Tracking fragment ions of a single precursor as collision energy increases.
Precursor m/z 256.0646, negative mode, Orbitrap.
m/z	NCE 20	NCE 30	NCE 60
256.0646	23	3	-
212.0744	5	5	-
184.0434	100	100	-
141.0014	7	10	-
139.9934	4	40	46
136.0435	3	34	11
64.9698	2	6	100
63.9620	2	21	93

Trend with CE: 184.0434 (C8H10NO2S-) dominant early, 64.9698 (HO2S-) dominant late.
Anyone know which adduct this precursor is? [M-H]-. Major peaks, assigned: 184.0434 C8H10NO2S-; 139.9934 C6H4O2S-; 136.0435 C4H10NO2S-; 64.9698 HO2S-; 63.9620 O2S-. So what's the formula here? C11H15NO4S. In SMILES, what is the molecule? CCN(CC)S(=O)(=O)c1ccc(C(=O)O)cc1. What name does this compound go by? Etebenecid.
